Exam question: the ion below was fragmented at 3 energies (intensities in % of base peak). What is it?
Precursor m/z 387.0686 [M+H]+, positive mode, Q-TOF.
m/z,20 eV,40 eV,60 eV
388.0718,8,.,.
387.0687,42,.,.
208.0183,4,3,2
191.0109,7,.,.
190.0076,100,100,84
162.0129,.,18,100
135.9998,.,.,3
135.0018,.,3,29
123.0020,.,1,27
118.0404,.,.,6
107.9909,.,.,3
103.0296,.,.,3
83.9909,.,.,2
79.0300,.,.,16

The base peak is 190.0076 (C8H4N3OS+) when the collision energy is low and 162.0129 (C7H4N3S+) when it is high.
FORMULA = C18H15ClN4O2S
SMILES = CCC1CN(C(=O)c2csc(-c3cnccn3)n2)c2cccc(Cl)c2O1
